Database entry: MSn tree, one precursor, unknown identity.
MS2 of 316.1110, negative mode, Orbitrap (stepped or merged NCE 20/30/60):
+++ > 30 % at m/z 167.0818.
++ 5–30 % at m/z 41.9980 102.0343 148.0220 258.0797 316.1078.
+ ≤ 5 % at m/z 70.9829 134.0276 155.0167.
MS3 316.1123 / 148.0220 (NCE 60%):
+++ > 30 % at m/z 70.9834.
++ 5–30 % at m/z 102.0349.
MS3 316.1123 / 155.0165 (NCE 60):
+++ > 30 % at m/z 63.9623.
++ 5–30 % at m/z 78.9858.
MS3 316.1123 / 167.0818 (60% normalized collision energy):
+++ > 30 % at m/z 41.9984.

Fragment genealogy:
C16H18N3O2S-, minus C8H12N2O2 gives C8H6NS-
C16H18N3O2S-, minus C8H7NS gives C8H11N2O2-
Ion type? [M-H]-
Proposed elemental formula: C16H19N3O2S
Annotation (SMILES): c1cccc2snc(CC(=O)NC3CCCCC3C(N)=O)c12
